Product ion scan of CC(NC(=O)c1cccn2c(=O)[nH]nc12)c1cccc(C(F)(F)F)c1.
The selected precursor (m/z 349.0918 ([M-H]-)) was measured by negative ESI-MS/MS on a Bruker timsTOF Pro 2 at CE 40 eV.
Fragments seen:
134.036 100
133.028 4
107.025 3
106.030 25
78.036 25
CCS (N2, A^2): 183.8
